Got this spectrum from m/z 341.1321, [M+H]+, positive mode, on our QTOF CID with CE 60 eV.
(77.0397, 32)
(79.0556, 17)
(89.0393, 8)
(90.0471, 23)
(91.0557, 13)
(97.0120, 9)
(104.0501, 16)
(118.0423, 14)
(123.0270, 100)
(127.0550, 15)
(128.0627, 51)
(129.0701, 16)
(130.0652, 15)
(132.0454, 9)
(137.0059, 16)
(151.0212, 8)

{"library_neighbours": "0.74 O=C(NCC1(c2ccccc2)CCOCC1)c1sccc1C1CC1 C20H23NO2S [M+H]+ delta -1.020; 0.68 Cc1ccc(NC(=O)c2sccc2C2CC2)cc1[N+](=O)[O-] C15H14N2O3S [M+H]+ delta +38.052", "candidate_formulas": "C19H20N2O2S (+0.8 ppm), C10H21ClN6O5 (-4.0 ppm), C18H25ClO2S (-4.6 ppm), C11H16F4N6O2 (-6.7 ppm), C13H25ClN2O4S (+7.3 ppm); 70 CHNOPSFCl formulas within 10 ppm", "formula": "C19H20N2O2S", "fragments": "123.0270 C7H7S+, 90.0471 C7H6+, 77.0397 C6H5+", "diagnostic_ions": "91.0557 = benzyl/tropylium; 77.0397 = phenyl", "smiles": "O=C(NC1CC1)c1ccc(CNC(=O)c2sccc2C2CC2)cc1"}
